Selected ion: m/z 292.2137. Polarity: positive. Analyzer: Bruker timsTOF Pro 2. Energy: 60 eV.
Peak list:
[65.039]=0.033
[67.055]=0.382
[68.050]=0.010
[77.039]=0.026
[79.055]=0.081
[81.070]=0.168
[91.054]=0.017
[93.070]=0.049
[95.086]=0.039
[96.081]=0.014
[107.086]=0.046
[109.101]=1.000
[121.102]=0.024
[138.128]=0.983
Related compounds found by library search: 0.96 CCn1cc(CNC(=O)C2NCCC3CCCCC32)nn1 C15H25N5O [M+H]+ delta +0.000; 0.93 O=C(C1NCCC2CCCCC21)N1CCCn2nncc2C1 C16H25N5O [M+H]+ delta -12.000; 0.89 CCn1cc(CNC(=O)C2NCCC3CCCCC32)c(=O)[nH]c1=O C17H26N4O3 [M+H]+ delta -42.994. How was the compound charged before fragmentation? [M+H]+. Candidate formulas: C15H25N5O (+1.8 ppm), C12H26FN5O2 (-2.2 ppm), C15H33NS2 (+3.4 ppm), C13H30N3O2P (-3.9 ppm); 7 CHNOPSFCl formulas within 10 ppm. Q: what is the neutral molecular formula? C15H25N5O. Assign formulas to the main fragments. 138.128 C9H16N+; 109.101 C8H13+; 81.070 C6H9+; 79.055 C6H7+; 67.055 C5H7+. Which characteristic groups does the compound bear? amide, secondary amine, piperidine. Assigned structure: CN(Cc1cn(C)nn1)C(=O)C1NCCC2CCCCC21.
